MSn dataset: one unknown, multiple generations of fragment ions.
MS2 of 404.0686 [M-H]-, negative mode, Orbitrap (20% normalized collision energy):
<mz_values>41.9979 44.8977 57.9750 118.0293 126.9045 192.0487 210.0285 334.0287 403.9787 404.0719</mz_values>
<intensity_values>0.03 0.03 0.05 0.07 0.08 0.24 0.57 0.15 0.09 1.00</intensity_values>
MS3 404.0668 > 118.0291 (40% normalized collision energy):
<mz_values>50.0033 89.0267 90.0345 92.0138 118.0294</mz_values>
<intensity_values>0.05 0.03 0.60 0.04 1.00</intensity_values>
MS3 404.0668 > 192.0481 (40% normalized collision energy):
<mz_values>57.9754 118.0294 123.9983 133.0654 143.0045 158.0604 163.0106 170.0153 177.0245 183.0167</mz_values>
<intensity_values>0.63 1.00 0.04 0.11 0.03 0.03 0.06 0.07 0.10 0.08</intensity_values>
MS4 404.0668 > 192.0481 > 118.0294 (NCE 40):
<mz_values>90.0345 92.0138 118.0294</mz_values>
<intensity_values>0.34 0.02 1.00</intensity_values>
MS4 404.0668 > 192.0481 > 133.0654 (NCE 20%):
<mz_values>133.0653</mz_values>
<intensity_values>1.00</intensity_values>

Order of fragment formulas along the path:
C19H13F3N3O2S- -(C9H3F3N2O)-> C10H10NOS- -(CHNS)-> C9H9O-
formula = C19H14F3N3O2S
smiles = CC1(C)C(=O)N(c2ccc(C#N)c(C(F)(F)F)c2)C(=S)N1c1ccc(O)cc1
